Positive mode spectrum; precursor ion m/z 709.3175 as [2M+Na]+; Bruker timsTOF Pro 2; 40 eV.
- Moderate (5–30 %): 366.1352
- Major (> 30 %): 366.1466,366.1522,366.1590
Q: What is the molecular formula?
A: C17H21N5O3
Q: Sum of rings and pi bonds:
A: 10
